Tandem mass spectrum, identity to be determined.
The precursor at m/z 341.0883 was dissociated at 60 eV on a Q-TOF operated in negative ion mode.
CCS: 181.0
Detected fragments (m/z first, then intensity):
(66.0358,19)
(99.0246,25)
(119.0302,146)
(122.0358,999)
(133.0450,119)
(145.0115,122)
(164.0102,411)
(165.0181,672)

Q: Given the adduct [M-H]-, what is the neutral mass? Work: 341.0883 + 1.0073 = 342.0956 Da.
Mass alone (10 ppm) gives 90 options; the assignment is C17H15FN4OS, error +1.5 ppm, RDBE 12.
Main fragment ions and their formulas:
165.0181 C9H6FS-, loss of C8H8N4O
164.0102 C9H5FS-, loss of C8H9N4O
145.0115 C9H5S-, loss of C8H9FN4O
122.0358 C5H4N3O-, loss of C12H10FNS
Cleavage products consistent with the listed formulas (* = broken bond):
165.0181 *c1sc2ccc(F)cc2c1C
164.0102 *c1sc2ccc(F)cc2c1C
145.0115 *c1ccc2sc(*)c(C)c2c1
122.0358 *C(=O)Nc1cc(C)nn1*
Spectrum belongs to N-[1-(2-cyanoethyl)-3-methyl-1H-pyrazol-5-yl]-5-fluoro-3-methyl-1-benzothiophene-2-carboxamide (C17H15FN4OS); structure given as Cc1cc(NC(=O)c2sc3ccc(F)cc3c2C)n(CCC#N)n1.
